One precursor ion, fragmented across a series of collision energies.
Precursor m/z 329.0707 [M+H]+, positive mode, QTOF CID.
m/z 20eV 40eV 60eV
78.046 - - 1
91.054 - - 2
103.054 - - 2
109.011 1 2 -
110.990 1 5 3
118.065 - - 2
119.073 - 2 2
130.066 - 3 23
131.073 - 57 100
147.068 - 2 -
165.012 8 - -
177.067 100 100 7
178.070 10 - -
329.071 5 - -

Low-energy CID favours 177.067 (C9H9N2O2+), whereas high-energy CID favours 131.073 (C9H9N+).
Q: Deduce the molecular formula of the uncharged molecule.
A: C15H12N4O3S
Q: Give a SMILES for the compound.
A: O=[N+]([O-])c1ccc2c(c1)N(Cc1nnc(-c3cccs3)o1)CC2
